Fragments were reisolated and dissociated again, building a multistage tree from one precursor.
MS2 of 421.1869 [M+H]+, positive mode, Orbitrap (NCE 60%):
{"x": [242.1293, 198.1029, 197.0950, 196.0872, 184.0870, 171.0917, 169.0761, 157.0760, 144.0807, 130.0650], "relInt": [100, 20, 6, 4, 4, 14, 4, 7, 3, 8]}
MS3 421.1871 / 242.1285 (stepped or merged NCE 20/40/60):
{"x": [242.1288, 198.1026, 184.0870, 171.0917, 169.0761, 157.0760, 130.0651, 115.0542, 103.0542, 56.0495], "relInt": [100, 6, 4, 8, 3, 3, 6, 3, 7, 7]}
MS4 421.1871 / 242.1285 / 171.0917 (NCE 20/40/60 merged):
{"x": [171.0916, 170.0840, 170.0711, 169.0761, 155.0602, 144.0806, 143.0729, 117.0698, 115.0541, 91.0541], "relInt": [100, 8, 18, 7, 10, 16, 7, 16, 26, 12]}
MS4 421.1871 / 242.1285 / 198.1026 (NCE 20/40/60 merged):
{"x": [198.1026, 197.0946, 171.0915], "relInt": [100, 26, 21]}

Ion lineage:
C23H25N4O4+, minus C9H9NO3 gives C14H16N3O+, minus C2H4O gives C12H12N3+
{"formula": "C23H24N4O4", "smiles": "c12cc(NC(=O)Cn3cc(-c4ccccc4)c(N4CCOCC4)n3)ccc1OCCO2"}
